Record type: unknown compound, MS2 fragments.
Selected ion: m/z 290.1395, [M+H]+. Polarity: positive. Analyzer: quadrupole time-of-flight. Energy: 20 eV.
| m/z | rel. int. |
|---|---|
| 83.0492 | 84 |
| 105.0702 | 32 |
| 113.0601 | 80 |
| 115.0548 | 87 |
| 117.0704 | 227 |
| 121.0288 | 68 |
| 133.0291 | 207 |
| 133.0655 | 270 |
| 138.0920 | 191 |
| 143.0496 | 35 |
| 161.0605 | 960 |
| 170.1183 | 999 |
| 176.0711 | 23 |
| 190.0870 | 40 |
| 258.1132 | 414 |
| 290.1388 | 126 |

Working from [M+H]+: M = 290.1395 - 1.0073 = 289.1322 Da.
Within 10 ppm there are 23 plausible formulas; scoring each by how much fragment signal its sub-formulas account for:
C9H19N7O2S +0.4 ppm, 91%
C16H19NO4 +2.8 ppm, 100%
C9H16FN7O3 +8.2 ppm, 81%
Fragments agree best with C16H19NO4, which has 8 rings plus double bonds and a +2.8 ppm error.
Main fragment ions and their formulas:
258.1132 C15H16NO3+, loss of methanol (CH4O)
161.0605 C10H9O2+, loss of C6H11NO2
133.0655 C9H9O+, loss of C7H11NO3
133.0291 C8H5O2+, loss of C8H15NO2
121.0288 C7H5O2+, loss of C9H15NO2
117.0704 C9H9+, loss of C7H11NO4
115.0548 C9H7+, loss of C7H13NO4
113.0601 C6H9O2+, loss of C10H11NO2
83.0492 C5H7O+, loss of C11H13NO3
Substructure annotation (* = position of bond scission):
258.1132 *C(=O)C1(CNC(=O)c2ccccc2OC2CC2)CC1
161.0605 *C(=O)c1ccccc1OC1CC1
133.0655 *c1ccccc1OC1CC1
121.0288 *Oc1ccccc1C(*)=O
Structure: COC(=O)C1(CNC(=O)c2ccccc2OC2CC2)CC1 (C16H19NO4).
